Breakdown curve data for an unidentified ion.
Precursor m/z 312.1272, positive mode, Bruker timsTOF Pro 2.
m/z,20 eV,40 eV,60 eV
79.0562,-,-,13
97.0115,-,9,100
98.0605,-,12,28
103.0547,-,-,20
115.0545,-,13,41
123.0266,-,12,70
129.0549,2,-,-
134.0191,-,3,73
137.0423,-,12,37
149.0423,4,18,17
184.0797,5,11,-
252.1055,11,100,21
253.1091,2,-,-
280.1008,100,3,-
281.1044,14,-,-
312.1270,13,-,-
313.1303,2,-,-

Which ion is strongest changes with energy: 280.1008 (C14H18NO3S+) at the low end, 97.0115 (C5H5S+) at the high end.
{"adduct": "[M+H]+", "formula": "C15H21NO4S", "smiles": "COC(=O)CCCC(=O)N1CC(CO)C(c2ccsc2)C1"}
